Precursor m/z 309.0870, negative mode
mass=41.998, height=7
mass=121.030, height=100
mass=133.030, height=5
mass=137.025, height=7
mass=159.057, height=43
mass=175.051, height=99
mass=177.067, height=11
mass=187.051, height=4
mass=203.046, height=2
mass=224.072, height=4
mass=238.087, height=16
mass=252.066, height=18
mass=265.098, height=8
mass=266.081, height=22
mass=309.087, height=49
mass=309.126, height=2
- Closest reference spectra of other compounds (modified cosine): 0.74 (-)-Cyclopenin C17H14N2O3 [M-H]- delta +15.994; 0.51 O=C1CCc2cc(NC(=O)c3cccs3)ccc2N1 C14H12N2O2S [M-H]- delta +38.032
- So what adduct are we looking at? [M-H]-
- Which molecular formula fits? C17H14N2O4
- Determine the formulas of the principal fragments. 266.081 C16H12NO3-, 265.098 C16H13N2O2-, 252.066 C15H10NO3-, 238.087 C15H12NO2-, 177.067 C9H9N2O2-, 175.051 C9H7N2O2-, 159.057 C9H7N2O-, 121.030 C7H5O2-
- Key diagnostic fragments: 41.998 = cyanate
- NP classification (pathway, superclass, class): Alkaloids > Anthranilic acid alkaloids > Benzodiazepine alkaloids
- Best-matching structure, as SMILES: c1cccc2c1NC(=O)C1(OC1c1cccc(O)c1)N(C)C2=O
- Name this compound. (-)-Cyclopenol
- Instrument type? Orbitrap ID-X
- Energy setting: NCE 15%
